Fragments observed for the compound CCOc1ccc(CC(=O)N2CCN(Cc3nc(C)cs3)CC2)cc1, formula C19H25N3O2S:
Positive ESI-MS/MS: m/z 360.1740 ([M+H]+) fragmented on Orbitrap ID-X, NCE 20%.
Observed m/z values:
mass/charge Int.
99.091 5
112.021 3
182.092 6
198.106 85
206.117 3
261.160 38
274.090 3
360.174 100
